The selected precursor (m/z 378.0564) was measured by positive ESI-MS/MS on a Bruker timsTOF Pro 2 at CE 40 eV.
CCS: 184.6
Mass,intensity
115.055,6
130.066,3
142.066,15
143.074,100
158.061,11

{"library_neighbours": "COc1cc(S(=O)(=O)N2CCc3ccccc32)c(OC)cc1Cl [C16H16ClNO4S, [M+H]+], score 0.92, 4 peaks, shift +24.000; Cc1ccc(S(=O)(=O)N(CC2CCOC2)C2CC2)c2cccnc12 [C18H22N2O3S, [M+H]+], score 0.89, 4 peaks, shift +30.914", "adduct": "[M+H]+", "formula": "C18H16ClNO4S", "fragments": "143.074 C10H9N+; 142.066 C10H8N+", "smiles": "COc1cc(S(=O)(=O)Nc2cccc3ccccc23)c(OC)cc1Cl"}
